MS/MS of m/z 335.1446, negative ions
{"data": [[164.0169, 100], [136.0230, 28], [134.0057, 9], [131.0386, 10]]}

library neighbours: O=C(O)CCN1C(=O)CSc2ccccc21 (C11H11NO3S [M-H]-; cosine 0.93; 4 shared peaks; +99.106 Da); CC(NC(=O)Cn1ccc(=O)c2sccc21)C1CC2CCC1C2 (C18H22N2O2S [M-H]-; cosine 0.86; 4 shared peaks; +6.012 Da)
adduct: [M-H]-
neutral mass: 336.1508
candidate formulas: C14H22F6O2 (-1.6 ppm), C17H24N2O3S (+3.3 ppm), C16H26ClFO4 (+4.5 ppm), C14H22F2N2O5 (+6.5 ppm); 49 CHNOPSFCl formulas within 10 ppm
formula: C17H24N2O3S
fragments: 164.0169 C8H6NOS-, 136.0230 C7H6NS-, 134.0057 C7H4NS-, 131.0386 C8H5NO-
smiles: CC(C)C(C)(O)CNC(=O)CCN1C(=O)CSc2ccccc21
instrument: Bruker timsTOF Pro 2
collision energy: 40 eV
ccs: 180.8
